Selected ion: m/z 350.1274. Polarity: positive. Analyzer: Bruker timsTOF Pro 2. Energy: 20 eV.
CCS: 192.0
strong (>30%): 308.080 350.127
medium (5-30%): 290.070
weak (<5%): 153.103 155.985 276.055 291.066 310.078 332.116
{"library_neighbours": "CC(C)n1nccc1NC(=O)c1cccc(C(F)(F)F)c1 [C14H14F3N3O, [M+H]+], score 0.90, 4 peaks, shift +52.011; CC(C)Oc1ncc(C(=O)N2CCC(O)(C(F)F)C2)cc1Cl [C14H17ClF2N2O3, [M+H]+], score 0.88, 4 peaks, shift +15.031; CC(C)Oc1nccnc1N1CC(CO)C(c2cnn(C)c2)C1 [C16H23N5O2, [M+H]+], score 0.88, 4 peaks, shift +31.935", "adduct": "[M+H]+", "candidate_formulas": "C17H20ClN3O3 (+2.3 ppm), C15H16F5N3O (-3.5 ppm), C13H24ClF3NO2P (+4.6 ppm), C9H25Cl2N7OS (-4.9 ppm), C11H25Cl2N3O5 (+8.6 ppm); 81 CHNOPSFCl formulas within 10 ppm", "formula": "C17H20ClN3O3", "neutral_losses": "C3H6 (propene) to 308.080", "smiles": "COCCc1ccnc(NC(=O)c2cnc(OC(C)C)c(Cl)c2)c1", "name": "5-chloro-N-[4-(2-methoxyethyl)pyridin-2-yl]-6-(propan-2-yloxy)pyridine-3-carboxamide"}
